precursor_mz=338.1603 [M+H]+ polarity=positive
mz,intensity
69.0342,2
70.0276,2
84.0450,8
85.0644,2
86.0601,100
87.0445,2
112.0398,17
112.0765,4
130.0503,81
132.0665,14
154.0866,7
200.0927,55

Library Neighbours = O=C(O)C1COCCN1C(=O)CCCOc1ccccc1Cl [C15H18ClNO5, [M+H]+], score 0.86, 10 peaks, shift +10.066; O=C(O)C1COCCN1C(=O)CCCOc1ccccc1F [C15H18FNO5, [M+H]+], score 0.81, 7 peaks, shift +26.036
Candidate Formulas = C17H23NO6 (+1.4 ppm), C12H24ClF4N3O (-4.1 ppm), C8H22F3N7O2S (+6.7 ppm), C17H24ClN3O2 (-8.0 ppm); 37 CHNOPSFCl formulas within 10 ppm
Formula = C17H23NO6
Fragments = 200.0927 C9H14NO4+; 130.0503 C5H8NO3+; 86.0601 C4H8NO+
Groups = carboxylic acid; amide; benzene ring; morpholine
Smiles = CCOc1ccccc1OCCCC(=O)N1CCOCC1C(=O)O
Instrument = Bruker timsTOF Pro 2
Collision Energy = 60 eV
Ccs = 176.9
